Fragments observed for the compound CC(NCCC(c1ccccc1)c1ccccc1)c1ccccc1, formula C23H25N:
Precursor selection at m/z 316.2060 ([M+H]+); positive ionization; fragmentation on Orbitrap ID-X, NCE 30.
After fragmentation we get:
105.070: 999 / 212.143: 231 / 91.054: 125 / 167.085: 74 / 117.070: 59 / 195.117: 39
